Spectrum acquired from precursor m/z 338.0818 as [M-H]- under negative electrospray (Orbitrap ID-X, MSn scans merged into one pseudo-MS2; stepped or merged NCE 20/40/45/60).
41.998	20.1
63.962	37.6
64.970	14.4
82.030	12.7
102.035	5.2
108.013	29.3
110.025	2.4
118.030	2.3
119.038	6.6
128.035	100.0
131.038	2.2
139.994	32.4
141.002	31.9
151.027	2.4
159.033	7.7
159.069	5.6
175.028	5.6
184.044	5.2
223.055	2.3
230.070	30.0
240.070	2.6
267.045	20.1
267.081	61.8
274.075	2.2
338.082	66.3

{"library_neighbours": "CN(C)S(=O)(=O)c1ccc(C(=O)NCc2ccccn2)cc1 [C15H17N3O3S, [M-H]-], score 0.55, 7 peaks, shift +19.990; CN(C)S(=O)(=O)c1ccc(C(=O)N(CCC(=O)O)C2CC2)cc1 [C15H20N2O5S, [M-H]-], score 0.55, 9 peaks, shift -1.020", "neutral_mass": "339.0889", "formula": "C14H17N3O5S", "fragments": "267.081 C12H15N2O3S-, 230.070 C12H10N2O3-, 141.002 C6H5O2S-, 139.994 C6H4O2S-, 63.962 O2S-", "diagnostic_ions": "41.998 = cyanate", "smiles": "CN(C)S(=O)(=O)c1ccc(C(=O)NC2CCC(=O)NC2=O)cc1"}
